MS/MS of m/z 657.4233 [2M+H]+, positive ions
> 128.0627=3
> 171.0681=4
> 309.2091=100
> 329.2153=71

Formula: C16H26F2N4O
Groups: urea; pyrazole
Smiles: CC1CCC(C)(CNC(=O)Nc2cnn(C)c2C(F)F)C1(C)C
Instrument: Bruker timsTOF Pro 2
Collision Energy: 40 eV
Ccs: 262.5
